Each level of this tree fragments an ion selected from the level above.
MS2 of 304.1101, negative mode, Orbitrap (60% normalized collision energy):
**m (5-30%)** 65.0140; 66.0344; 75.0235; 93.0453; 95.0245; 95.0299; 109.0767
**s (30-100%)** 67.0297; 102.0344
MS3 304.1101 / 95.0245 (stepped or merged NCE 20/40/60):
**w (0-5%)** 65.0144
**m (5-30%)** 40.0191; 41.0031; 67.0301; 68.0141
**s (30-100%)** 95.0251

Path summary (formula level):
C15H15FN3O3-, minus C11H12FNO2 gives C4H3N2O-
Which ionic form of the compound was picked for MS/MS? [M-H]-
What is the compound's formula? C15H16FN3O3
Top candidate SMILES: CC(C)n1ccc(C(=O)NC(C(=O)O)c2ccccc2F)n1
